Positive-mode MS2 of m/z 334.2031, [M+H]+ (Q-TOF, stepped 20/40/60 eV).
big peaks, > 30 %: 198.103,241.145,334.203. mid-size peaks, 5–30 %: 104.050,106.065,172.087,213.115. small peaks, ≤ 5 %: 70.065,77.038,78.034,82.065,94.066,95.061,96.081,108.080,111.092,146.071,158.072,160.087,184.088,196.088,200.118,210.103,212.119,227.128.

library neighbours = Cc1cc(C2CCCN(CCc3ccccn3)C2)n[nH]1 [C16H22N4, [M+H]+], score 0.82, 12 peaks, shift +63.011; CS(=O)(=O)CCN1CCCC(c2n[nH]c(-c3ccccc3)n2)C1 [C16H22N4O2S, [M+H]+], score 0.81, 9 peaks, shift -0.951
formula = C20H23N5
precursor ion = C20H24N5+
fragments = 241.145 C14H17N4+, 198.103 C12H12N3+, 172.087 C10H10N3+
rdbe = 12
smiles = C(Cc1cccnc1)N1CCCC(c2n[nH]c(-c3ccccc3)n2)C1
